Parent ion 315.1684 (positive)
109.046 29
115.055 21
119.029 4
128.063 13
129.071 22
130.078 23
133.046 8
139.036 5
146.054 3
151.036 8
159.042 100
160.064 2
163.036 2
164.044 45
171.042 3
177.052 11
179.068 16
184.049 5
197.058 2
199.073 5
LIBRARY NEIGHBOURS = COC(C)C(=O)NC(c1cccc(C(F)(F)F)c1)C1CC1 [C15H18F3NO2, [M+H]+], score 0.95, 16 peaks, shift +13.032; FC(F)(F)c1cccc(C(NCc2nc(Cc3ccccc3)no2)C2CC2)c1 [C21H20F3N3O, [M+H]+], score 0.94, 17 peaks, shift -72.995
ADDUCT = [M+H]+
FORMULA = C16H21F3N2O
FRAGMENTS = 199.073 C11H10F3+, 184.049 C10H7F3+, 177.052 C11H7F2+, 171.042 C9H6F3+, 159.042 C8H6F3+, 130.078 C10H10+
SMILES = CC(NC(c1cccc(C(F)(F)F)c1)C1CC1)C(=O)N(C)C
INSTRUMENT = Bruker timsTOF Pro 2
COLLISION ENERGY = 60 eV
CCS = 169.6
